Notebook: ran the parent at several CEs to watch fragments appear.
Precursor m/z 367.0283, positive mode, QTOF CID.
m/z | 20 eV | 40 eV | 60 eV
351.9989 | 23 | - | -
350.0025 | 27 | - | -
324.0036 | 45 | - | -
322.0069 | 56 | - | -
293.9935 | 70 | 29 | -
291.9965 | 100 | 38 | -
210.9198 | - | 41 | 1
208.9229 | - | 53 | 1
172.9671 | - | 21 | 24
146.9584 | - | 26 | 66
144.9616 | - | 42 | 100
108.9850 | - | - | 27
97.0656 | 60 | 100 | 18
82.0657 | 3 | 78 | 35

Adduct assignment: [M+H]+. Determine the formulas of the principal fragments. 350.0025 C13H14Cl2NO4S+, 322.0069 C12H14Cl2NO3S+, 291.9965 C11H12Cl2NO2S+, 208.9229 C6H3Cl2O2S+, 97.0656 C6H9O+, 82.0657 C5H8N+. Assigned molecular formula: C13H16Cl2N2O4S. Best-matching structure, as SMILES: C(N)(=O)C1(CNS(=O)(=O)c2cc(Cl)ccc2Cl)CCOCC1.
